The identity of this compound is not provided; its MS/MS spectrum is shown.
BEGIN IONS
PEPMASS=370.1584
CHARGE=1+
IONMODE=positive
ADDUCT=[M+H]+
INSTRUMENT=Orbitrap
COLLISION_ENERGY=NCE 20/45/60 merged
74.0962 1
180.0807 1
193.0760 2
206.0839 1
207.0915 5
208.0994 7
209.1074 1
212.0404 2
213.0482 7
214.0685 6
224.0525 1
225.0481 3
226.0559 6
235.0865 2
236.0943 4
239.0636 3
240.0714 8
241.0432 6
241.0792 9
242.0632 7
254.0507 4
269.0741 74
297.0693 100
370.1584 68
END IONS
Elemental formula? C20H23N3O2S. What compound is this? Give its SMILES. CCN(CC)C(=O)c1sc2nc(-c3ccco3)c3c(c2c1N)CCCC3.
